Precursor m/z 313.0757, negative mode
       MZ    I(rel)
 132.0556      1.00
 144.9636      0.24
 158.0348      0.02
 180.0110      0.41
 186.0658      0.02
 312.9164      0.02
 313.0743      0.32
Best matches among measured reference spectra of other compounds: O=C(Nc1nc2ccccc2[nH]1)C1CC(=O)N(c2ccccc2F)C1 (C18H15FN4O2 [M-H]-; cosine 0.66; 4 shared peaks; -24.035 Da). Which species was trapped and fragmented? [M-H]-. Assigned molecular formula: C15H14N4O2S. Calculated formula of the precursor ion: C15H13N4O2S-. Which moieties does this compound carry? amide, benzene ring, thiophene, imidazole. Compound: N-(1H-1,3-BENZODIAZOL-2-YL)-2-[(THIOPHEN-3-YL)FORMAMIDO]PROPANAMIDE. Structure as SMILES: CC(NC(=O)c1ccsc1)C(=O)Nc1nc2ccccc2[nH]1. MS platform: Orbitrap ID-X. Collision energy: NCE 20%.
